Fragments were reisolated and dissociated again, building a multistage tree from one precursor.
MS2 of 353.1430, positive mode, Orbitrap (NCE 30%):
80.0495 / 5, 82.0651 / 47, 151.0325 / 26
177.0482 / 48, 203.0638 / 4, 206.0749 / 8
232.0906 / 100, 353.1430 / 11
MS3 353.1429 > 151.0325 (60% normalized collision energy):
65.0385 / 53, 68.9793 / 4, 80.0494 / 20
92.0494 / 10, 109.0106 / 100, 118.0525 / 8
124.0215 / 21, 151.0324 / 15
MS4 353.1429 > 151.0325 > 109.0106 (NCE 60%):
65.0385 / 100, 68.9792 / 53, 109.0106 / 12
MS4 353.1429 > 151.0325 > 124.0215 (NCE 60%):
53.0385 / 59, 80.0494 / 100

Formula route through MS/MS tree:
C19H21N4OS+ -(C12H14N2O)-> C7H7N2S+ -(CH2N2)-> C6H5S+
C19H21N4OS+ -(C12H14N2O)-> C7H7N2S+ -(CHN)-> C6H6NS+
1. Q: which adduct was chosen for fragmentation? [M+H]+
2. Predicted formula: C19H20N4OS
3. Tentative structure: O=C(CN1CCN(c2nc3ccccc3s2)CC1)Nc1ccccc1
